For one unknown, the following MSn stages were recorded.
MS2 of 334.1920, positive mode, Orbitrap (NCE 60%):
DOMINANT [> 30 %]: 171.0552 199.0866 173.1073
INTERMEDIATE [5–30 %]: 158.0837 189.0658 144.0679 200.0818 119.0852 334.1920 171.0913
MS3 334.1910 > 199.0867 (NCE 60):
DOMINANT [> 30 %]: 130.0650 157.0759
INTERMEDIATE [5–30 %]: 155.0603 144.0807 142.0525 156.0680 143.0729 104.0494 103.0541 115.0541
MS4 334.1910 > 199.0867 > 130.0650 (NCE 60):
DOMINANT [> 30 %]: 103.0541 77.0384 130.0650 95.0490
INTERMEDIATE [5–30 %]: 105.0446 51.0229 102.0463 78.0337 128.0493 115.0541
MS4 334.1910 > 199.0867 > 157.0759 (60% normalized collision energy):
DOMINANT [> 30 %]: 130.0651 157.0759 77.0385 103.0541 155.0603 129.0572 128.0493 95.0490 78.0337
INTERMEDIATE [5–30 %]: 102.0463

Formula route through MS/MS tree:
C21H24N3O+ -(C9H13N)-> C12H11N2O+ -(C3H3NO)-> C9H8N+
C21H24N3O+ -(C9H13N)-> C12H11N2O+ -(C2H2O)-> C10H9N2+
Question: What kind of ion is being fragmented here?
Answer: [M+H]+
Question: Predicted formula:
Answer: C21H23N3O
Question: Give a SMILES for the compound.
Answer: CCn1cc(-c2ccncc2)cc1C(=O)NCc1cc(C)ccc1C
Question: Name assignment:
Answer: N-[(2,5-DIMETHYLPHENYL)METHYL]-1-ETHYL-4-(PYRIDIN-4-YL)-1H-PYRROLE-2-CARBOXAMIDE
